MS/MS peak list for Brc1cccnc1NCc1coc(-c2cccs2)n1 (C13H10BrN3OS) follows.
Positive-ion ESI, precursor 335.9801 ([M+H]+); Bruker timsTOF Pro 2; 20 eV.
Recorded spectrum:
{"msms": [[109.011, 13], [110.991, 2], [136.022, 17], [164.017, 100], [226.981, 62], [335.980, 57]]}
